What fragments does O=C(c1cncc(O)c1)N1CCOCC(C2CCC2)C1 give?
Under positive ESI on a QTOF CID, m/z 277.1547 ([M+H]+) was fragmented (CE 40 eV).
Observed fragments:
124.040,100(C6H6NO2+)  249.124,42(C13H17N2O3+)  96.045,14(C5H6NO+)
277.156,11(C15H21N2O3+)  154.123,7(C9H16NO+)  126.092,6(C7H12NO+)
122.025,5(C6H4NO2+)  95.037,4(C5H5NO+)  94.029,3(C5H4NO+)
Ion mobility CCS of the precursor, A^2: 172.1
